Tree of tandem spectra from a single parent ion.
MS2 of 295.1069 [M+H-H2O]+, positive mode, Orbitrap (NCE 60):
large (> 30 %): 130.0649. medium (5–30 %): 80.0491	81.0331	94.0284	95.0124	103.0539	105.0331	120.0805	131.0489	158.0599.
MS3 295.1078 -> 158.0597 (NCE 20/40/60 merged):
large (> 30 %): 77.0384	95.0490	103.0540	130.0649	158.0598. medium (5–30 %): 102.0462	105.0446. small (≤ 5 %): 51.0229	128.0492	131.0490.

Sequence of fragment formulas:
C17H15N2O3+ -(C7H7NO2)-> C10H8NO+
formula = C17H16N2O4
smiles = C(O)(CNC(=O)Nc1ccccc1)c1ccc(-c2ccco2)o1
